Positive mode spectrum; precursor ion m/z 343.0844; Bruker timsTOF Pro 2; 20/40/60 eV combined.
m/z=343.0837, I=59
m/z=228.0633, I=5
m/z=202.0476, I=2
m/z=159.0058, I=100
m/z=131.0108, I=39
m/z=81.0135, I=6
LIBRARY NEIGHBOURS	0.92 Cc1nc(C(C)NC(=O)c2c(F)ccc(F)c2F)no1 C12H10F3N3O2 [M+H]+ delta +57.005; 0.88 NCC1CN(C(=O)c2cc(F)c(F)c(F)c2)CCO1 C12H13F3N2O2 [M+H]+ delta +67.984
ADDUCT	[M+H]+
CANDIDATE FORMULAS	C9H8F6N8 (-1.4 ppm), C14H13F3N4OS (+2.7 ppm), C14H19ClN4S2 (+9.2 ppm); 103 CHNOPSFCl formulas within 10 ppm
FORMULA	C14H13F3N4OS
GROUPS	amide, benzene ring, piperazine, aryl fluoride
NAME	1-(3-methyl-1,2,4-thiadiazol-5-yl)-4-(3,4,5-trifluorobenzoyl)piperazine
SMILES	Cc1nsc(N2CCN(C(=O)c3cc(F)c(F)c(F)c3)CC2)n1
